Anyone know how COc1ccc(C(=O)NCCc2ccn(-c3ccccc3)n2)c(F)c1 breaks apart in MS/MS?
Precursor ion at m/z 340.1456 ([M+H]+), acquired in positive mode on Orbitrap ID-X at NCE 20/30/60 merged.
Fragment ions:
strong (>30%): 153.0345 [C8H6FO2+]
medium (5-30%): 340.1451 [C19H19FN3O2+] 171.0917 [C11H11N2+] 177.1023 106.0649 [C7H8N+] 110.0161 [C6H3FO+]
weak (<5%): 113.0395 [C6H6FO+] 95.0489
